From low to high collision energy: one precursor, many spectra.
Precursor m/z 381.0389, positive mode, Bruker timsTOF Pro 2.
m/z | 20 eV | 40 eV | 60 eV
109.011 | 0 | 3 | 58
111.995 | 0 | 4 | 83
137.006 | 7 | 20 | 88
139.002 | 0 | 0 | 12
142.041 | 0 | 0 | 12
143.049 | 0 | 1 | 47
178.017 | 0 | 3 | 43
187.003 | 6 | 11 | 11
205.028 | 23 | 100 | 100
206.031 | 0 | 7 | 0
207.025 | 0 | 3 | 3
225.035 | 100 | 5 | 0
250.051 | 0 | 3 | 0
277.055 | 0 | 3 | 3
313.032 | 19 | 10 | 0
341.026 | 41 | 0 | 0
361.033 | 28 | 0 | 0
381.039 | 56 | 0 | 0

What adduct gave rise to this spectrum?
[M+H]+
Fragment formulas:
361.033 C16H11ClFN4OS+, 341.026 C16H10ClN4OS+, 187.003 C8H5F2OS+, 137.006 C7H5OS+, 111.995 C5H3ClN+
Best-fit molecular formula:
C16H11ClF2N4OS
Connectivity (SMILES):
O=C(Nc1ccn(-c2ncccc2Cl)n1)c1ccccc1SC(F)F
